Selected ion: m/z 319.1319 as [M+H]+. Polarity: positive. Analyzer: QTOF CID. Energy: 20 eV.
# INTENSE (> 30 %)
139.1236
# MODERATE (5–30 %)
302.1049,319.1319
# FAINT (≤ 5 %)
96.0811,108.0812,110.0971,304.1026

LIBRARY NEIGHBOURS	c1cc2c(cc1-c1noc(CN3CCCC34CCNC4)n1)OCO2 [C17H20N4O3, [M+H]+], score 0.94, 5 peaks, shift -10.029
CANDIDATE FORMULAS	C16H19ClN4O (-0.4 ppm), C11H21F3N2O3S (+6.7 ppm), C12H25Cl2FN2O2 (-9.7 ppm); 57 CHNOPSFCl formulas within 10 ppm
FORMULA	C16H19ClN4O
GROUPS	secondary amine; tertiary amine; benzene ring; pyrrolidine; aryl chloride
SMILES	Clc1cccc(-c2noc(CN3CCCC34CCNC4)n2)c1
